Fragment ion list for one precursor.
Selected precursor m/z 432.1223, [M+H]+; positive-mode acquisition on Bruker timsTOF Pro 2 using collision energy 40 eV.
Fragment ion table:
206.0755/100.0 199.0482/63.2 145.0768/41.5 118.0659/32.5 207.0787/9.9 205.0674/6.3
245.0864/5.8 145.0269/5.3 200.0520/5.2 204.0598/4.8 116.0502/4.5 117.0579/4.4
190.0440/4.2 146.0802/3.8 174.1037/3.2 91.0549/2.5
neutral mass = 431.1140
precursor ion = C19H17F3N7S+
fragments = 206.0755 C10H12N3S+, 204.0598 C10H10N3S+, 145.0269 C7H4F3+
formula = C19H16F3N7S
rdbe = 14
groups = thioether; benzene ring; trifluoromethyl
smiles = Cc1ccccc1-c1nnc(SCc2nnnn2-c2ccc(C(F)(F)F)cc2)n1C
